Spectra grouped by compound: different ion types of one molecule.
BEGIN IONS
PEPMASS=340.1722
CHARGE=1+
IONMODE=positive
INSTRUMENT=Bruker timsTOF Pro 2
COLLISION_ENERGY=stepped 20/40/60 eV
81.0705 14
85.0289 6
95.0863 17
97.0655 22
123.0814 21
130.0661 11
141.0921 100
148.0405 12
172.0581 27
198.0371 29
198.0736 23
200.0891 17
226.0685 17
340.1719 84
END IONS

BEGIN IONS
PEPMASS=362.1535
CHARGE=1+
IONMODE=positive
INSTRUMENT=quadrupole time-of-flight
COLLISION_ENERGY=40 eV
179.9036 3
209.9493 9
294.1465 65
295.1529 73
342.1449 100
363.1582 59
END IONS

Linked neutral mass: 339.1649 from 340.1722 as [M+H]+, 339.1643 from 362.1535 as [M+Na]+
So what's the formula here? C18H23F2NO3. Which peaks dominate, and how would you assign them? from the [M+Na]+ precursor, 342.1449 C18H22FNNaO3+; 295.1529 C17H21F2O2+; 294.1465 C17H21NNaO2+. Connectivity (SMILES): O=C(CCC1CCCCO1)N1CCCc2cc(OC(F)F)ccc21. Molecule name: 1-[6-(difluoromethoxy)-1,2,3,4-tetrahydroquinolin-1-yl]-3-(oxan-2-yl)propan-1-one.
